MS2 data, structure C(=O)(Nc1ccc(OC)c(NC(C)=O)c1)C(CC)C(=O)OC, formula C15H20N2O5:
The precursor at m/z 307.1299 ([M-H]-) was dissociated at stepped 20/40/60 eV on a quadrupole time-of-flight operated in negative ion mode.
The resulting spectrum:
MINOR, up to 5% at m/z 148.032, 173.071 [C10H9N2O-], 190.038 [C9H6N2O3-].
INTERMEDIATE, 5 to 30% at m/z 69.035 [C4H5O-], 148.027, 173.035 [C9H5N2O2-], 175.015, 201.067 [C11H9N2O2-], 205.064.
DOMINANT, over 30% at m/z 133.041 [C7H5N2O-], 159.056 [C9H7N2O-], 174.081 [C10H10N2O-], 205.061 [C10H9N2O3-], 216.091 [C12H12N2O2-], 231.115 [C13H15N2O2-].
Ion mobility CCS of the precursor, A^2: 177.4
